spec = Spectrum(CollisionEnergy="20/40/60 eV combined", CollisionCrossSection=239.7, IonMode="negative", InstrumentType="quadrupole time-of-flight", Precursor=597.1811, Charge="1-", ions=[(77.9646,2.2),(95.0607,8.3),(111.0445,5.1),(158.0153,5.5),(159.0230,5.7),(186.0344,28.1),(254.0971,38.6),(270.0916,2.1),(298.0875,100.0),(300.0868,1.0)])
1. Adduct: [2M-H]-
2. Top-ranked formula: C12H17N3O4S
3. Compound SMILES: c1(S(=O)(=O)N2CC3(CCC3)C2C(=O)O)c(C)n[nH]c1C
4. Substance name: 2-[(3,5-dimethyl-1H-pyrazol-4-yl)sulfonyl]-2-azaspiro[3.3]heptane-1-carboxylic acid
